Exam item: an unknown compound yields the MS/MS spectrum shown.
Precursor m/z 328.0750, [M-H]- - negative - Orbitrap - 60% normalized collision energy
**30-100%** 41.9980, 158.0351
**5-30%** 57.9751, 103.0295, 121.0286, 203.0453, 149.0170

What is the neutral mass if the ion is [M-H]-? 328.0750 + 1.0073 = 329.0823 Da.
Note: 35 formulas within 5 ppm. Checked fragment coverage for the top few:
C9H12FN9O2S +1.2 ppm, 100%
C16H15N3O3S -3.5 ppm, 100%
C12H11N9OS +4.7 ppm, 95%
Equal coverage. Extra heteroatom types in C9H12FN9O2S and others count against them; C16H15N3O3S stands (-3.5 ppm, RDBE 11).
Fragment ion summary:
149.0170 C7H5N2S-, loss of C9H9NO3
121.0286 C7H5O2-, loss of C9H9N3OS
57.9751 CNS-, loss of C15H14N2O3
41.9980 CNO-, loss of C15H14N2O2S; cyanate
Cleaved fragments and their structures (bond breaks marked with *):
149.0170 *C(=S)NCc1cccnc1
121.0286 *OC(=O)c1cccc(*)c1
The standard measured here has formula C16H15N3O3S and structure n1cccc(CNC(=S)NC(=O)c2cccc(C(=O)OC)c2)c1.
